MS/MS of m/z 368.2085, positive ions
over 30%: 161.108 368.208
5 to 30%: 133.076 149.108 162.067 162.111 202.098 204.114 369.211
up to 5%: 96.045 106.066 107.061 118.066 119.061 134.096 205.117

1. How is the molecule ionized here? [M+H]+
2. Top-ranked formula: C20H25N5O2
3. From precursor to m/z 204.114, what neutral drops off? C9H12N2O
4. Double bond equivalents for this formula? 11
5. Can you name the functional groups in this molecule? urea, pyridine, pyrrolidine
6. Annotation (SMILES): O=C(NCc1ccc(N2CCCC2)nc1)N1CCC(Oc2cccnc2)C1
7. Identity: 3-(pyridin-3-yloxy)-N-{[6-(pyrrolidin-1-yl)pyridin-3-yl]methyl}pyrrolidine-1-carboxamide
8. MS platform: Bruker timsTOF Pro 2
9. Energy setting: stepped 20/40/60 eV
10. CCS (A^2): 182.8
